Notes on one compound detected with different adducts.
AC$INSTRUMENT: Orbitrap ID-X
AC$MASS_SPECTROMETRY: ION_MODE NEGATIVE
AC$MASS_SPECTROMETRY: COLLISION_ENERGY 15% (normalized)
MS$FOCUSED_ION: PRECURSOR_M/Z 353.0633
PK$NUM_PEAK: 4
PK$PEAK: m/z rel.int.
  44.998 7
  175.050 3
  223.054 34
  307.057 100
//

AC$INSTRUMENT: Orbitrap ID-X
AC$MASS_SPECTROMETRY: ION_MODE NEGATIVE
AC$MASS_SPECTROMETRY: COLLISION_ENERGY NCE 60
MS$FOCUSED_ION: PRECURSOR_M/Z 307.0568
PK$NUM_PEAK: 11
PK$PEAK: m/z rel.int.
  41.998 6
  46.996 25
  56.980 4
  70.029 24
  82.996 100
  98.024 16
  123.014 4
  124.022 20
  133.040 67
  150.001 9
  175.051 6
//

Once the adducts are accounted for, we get 308.0651 from 353.0633 as [M+HCOO]-, 308.0641 from 307.0568 as [M-H]-.
What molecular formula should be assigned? C14H16N2O2S2. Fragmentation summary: from the [M+HCOO]- precursor, 307.057 C14H15N2O2S2-. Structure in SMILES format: CSc1ncccc1C(=O)NCC(C)(O)c1cccs1.
